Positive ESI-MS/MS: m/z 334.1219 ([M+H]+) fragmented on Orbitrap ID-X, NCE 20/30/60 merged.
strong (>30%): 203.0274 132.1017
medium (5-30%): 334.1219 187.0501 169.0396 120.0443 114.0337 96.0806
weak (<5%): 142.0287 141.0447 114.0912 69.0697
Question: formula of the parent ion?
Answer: C16H20N3O3S+
Question: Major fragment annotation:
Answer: 203.0274 C10H7N2OS+; 132.1017 C6H14NO2+; 120.0443 C7H6NO+; 96.0806 C6H10N+
Question: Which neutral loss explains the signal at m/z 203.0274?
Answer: C6H13NO2
Question: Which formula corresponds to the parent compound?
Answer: C16H19N3O3S
Question: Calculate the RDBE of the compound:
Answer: 9
Question: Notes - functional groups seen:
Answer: amide, alcohol, aniline nitrogen, benzene ring, pyrrolidine, thiazole
Question: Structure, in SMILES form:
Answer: O=C(c1ncsc1Nc1ccccc1)N1CC(CO)C(CO)C1
